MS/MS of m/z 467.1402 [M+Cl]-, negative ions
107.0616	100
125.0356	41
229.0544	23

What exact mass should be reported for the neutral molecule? 432.1710
Candidate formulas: C16H31Cl2FN4O4 (+0.4 ppm), C23H21FN6O2 (-0.5 ppm), C28H23F3O (+1.6 ppm), C18H24F4N6S (-2.6 ppm), C30H24O3 (-4.0 ppm); 93 CHNOPSFCl formulas within 5 ppm
Formula: C23H21FN6O2
Interpreted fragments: 107.0616 C6H7N2-
Proposed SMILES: Cc1cccc(NC(=O)C2CCCN(c3ncnc4onc(-c5ccc(F)cc5)c34)C2)n1
Instrument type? Orbitrap ID-X
Collision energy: NCE 60
